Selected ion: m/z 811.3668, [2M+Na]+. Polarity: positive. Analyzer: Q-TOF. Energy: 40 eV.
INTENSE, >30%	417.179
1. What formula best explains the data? C23H26N2O4
